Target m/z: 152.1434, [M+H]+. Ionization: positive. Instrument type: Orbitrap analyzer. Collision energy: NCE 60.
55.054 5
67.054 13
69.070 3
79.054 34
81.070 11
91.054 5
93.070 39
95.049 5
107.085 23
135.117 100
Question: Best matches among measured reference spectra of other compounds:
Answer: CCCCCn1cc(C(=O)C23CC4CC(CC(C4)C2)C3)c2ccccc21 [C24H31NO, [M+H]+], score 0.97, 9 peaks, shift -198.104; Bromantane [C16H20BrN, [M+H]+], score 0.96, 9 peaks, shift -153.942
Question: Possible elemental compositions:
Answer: C10H17N (+0.2 ppm)
Question: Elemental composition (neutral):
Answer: C10H17N
Question: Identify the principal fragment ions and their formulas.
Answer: 135.117 C10H15+; 107.085 C8H11+; 93.070 C7H9+; 81.070 C6H9+; 79.054 C6H7+
Question: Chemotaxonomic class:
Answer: Organonitrogen compounds / Amines
Question: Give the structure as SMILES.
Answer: NC12CC3CC(CC(C3)C1)C2
Question: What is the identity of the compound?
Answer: amantadine
